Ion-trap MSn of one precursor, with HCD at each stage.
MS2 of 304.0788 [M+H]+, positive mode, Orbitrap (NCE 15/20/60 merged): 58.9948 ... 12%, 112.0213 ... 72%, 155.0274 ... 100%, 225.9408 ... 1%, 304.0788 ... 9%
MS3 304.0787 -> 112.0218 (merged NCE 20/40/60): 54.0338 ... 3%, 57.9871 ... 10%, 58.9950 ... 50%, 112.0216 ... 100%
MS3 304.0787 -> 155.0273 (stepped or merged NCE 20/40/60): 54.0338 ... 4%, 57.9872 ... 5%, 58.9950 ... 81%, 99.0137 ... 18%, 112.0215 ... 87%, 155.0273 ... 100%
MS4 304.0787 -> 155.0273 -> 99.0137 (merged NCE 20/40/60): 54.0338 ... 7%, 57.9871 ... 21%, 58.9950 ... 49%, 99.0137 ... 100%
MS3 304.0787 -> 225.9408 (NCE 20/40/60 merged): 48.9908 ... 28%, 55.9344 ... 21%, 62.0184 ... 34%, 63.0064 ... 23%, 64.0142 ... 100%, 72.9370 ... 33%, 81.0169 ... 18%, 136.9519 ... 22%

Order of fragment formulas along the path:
C11H18N3O3S2+ -(C6H12N2O3S)-> C5H6NS+
C11H18N3O3S2+ -(C5H11NO2S)-> C6H7N2OS+ -(C2H2NO)-> C4H5NS+
1. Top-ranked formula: C11H17N3O3S2
2. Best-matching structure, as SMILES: CC1CS(=O)(=O)CCN1C(=O)NCCc1nccs1
